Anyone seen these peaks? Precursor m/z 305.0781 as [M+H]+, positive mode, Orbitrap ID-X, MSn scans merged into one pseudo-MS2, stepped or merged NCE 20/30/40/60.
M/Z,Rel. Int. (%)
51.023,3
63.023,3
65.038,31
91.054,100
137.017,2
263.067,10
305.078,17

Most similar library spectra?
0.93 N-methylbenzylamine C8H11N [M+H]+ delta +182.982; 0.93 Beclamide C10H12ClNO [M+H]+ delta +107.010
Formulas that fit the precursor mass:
C10H19F2O4PS (-0.5 ppm), C9H15F3N2O4S (+1.2 ppm), C12H17O7P (-1.2 ppm), C15H16N2OS2 (+1.4 ppm), C14H18ClFO2S (+2.7 ppm); 35 CHNOPSFCl formulas within 5 ppm
Q: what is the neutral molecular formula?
C15H16N2OS2
Main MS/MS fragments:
263.067 C13H15N2S2+; 91.054 C7H7+
Anyone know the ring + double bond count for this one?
9
What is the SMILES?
CSc1nc(=S)n(Cc2ccccc2)c(C)c1C(C)=O
